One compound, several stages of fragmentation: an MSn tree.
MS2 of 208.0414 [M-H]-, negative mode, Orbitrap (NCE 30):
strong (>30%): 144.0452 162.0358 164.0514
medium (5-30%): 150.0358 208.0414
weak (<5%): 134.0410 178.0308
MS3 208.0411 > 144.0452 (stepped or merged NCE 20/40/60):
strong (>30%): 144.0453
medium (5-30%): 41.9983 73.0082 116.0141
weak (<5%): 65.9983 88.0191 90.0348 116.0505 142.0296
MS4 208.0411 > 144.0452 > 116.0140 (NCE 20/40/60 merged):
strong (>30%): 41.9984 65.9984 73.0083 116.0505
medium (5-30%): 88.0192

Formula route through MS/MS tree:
C10H7FNO3- -(CHFO2)-> C9H6NO- -(C2H4)-> C7H2NO-
Which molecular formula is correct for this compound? C10H8FNO3. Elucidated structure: O=C1CCc2cc(C(=O)O)c(F)cc2N1.
